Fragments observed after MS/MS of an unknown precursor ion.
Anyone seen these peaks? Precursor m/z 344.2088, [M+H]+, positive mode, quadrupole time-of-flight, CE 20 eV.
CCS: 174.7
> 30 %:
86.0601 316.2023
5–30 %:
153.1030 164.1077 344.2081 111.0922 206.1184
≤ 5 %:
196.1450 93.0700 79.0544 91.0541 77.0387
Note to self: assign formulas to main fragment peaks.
316.2023 C18H26N3O2+, 164.1077 C10H14NO+, 153.1030 C8H13N2O+, 111.0922 C6H11N2+, 86.0601 C4H8NO+
Determine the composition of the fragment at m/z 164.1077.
C10H14NO+
What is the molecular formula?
C18H25N5O2
Structure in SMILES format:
C#CCCC1(CCC(=O)N2CCOCC2c2c(C)nn(C)c2C)N=N1
